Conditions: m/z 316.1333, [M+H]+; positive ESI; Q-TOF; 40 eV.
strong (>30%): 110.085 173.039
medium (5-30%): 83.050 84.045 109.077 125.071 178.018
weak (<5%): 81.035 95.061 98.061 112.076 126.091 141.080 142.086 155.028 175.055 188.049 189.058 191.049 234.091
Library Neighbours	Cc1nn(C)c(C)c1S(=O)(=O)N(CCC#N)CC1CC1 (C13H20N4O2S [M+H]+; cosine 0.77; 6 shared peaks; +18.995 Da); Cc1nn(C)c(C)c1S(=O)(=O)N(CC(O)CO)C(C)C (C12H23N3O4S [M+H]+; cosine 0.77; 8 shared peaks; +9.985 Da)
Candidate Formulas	C13H27ClFNS2 (+0.9 ppm), C13H21N3O4S (+2.4 ppm), C15H23Cl2N3 (-2.8 ppm), C9H14F5N7 (+9.3 ppm); 45 CHNOPSFCl formulas within 10 ppm
Formula	C13H21N3O4S
Fragments	173.039 C6H9N2O2S+, 110.085 C6H10N2+, 109.077 C6H9N2+, 84.045 C4H6NO+, 83.050 C5H7O+
Smiles	Cc1nn(C)c(C)c1S(=O)(=O)N1CCOCC12CCOC2
